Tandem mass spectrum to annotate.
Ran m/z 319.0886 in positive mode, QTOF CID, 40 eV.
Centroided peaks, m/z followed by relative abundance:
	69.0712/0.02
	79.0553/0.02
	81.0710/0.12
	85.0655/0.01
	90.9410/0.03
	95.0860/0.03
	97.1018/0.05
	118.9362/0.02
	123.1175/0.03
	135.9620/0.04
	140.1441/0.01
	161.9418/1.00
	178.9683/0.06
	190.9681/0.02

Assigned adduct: [M+H]+. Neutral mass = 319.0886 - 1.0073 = 318.0813 Da.
Accurate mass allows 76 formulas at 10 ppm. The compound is C13H19ClN2O3S (+2.6 ppm, 5 rings plus double bonds).
Going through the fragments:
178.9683 C4H4ClN2O2S+, loss of C9H16O
161.9418 C4HClNO2S+, loss of C9H19NO
135.9620 C3H3ClNOS+, loss of C10H17NO2
123.1175 C9H15+, loss of C4H5ClN2O3S
97.1018 C7H13+, loss of C6H7ClN2O3S
81.0710 C6H9+, loss of C7H11ClN2O3S
Fragment-to-structure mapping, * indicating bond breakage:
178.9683 *NC(=O)c1snc(O)c1Cl
161.9418 *C(=O)c1snc(O)c1Cl
135.9620 *c1snc(O)c1Cl
On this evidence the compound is N-{[(2S,3R)-2-tert-butyloxolan-3-yl]methyl}-4-chloro-3-hydroxy-1,2-thiazole-5-carboxamide (C13H19ClN2O3S), SMILES CC(C)(C)C1OCCC1CNC(=O)c1snc(O)c1Cl.
